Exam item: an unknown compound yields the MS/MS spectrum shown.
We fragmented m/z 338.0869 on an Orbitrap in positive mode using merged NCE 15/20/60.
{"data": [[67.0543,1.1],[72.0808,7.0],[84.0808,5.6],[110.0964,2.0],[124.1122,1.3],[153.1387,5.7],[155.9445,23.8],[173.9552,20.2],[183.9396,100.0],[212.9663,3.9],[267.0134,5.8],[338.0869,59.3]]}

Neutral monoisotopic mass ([M+H]+): 338.0869 - 1.0073 = 337.0796 Da
Elemental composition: C15H20BrN3O, +1.9 ppm, RDBE 7.
The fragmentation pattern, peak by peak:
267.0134 C11H12BrN2O+, loss of pyrrolidine (C4H9N)
212.9663 C7H6BrN2O+, loss of C8H15N
183.9396 C6H3BrNO+, loss of C9H18N2
155.9445 C5H3BrN+, loss of C10H18N2O
153.1387 C9H17N2+, loss of C6H4BrNO
84.0808 C5H10N+, loss of C10H11BrN2O; tetrahydropyridinium (piperidine type)
72.0808 C4H10N+, loss of C11H11BrN2O
Interpreted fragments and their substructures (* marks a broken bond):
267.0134 *C1CCN(C(=O)c2cncc(Br)c2)CC1
183.9396 *C(=O)c1cncc(Br)c1
155.9445 *c1cncc(Br)c1
153.1387 *N1CCC(N2CCCC2)CC1
In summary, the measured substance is O=C(c1cncc(Br)c1)N1CCC(N2CCCC2)CC1, of composition C15H20BrN3O.
What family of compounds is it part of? Organoheterocyclic compounds > Pyridines and derivatives > Pyridinecarboxylic acids and derivatives
